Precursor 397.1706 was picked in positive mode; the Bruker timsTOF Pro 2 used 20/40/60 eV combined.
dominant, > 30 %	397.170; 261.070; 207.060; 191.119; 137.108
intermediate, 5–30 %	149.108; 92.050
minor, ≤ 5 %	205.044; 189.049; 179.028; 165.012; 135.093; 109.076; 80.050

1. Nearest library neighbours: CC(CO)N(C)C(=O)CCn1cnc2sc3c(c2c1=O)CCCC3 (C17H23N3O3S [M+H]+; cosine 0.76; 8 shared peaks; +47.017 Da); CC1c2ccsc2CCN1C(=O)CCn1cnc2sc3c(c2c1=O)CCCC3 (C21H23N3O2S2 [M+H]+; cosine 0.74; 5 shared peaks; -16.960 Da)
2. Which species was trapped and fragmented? [M+H]+
3. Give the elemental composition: C21H24N4O2S
4. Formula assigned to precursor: C21H25N4O2S+
5. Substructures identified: amide; pyridine; thiophene; pyrimidine
6. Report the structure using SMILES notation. CCN(Cc1ccccn1)C(=O)CCn1cnc2sc3c(c2c1=O)CCCC3
